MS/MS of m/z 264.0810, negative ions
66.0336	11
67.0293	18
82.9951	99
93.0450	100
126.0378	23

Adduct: [M-H]-
Neutral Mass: 265.0885
Candidate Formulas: C11H17ClFNO3 (+0.7 ppm), C12H15N3O2S (-0.8 ppm), C10H9F2N7 (-1.8 ppm), C9H16FN3O3S (-5.1 ppm); 24 CHNOPSFCl formulas within 10 ppm
Formula: C12H15N3O2S
Fragments: 126.0378 C6H8NS-; 93.0450 C5H5N2-; 82.9951 C4H3S-; 67.0293 C3H3N2-; 66.0336 C4H4N-
Groups: carboxylic acid; tertiary amine; thiophene; pyrazole
Smiles: CN(CCn1cccn1)Cc1ccsc1C(=O)O
Name: 3-({methyl[2-(1H-pyrazol-1-yl)ethyl]amino}methyl)thiophene-2-carboxylic acid
Instrument: Bruker timsTOF Pro 2
Collision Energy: stepped 20/40/60 eV
Ccs: 169.8
